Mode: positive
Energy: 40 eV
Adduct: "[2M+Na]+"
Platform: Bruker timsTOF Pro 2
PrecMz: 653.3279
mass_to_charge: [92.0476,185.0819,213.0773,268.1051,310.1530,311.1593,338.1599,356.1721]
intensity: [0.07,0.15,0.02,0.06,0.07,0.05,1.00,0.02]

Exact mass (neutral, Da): 315.1695
Determine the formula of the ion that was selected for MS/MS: C32H42N10NaO4+
Major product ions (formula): 338.1599 C16H21N5NaO2+, 92.0476 C4H7NNa+
Determine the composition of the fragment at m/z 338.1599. C16H21N5NaO2+
What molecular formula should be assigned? C16H21N5O2
Ring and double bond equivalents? 9
Which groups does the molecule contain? amide, benzene ring
Deduced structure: CCC1CN(C(=O)Cn2nnnc2C(C)C)c2ccccc2O1
